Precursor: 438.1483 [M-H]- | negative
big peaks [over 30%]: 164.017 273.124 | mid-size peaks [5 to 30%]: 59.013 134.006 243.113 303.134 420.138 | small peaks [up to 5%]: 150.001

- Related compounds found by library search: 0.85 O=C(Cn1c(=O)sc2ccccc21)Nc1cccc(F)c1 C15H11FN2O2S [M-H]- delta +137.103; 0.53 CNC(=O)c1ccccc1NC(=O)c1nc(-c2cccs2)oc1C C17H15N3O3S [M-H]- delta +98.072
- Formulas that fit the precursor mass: C24H26NO5P (+1.6 ppm), C23H25N3O4S (-2.3 ppm), C22H23FN5O2P (-4.0 ppm); 101 CHNOPSFCl formulas within 5 ppm
- Formula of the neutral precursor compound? C23H25N3O4S
- Substructures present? amide, alcohol, benzene ring, pyrrolidine, thiazole
- Elucidated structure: O=C(NC(Cc1ccccc1)C(=O)N1CCCC1)C(O)C(O)c1nc2ccccc2s1
- Which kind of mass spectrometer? Orbitrap ID-X
- Energy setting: 20% (normalized)
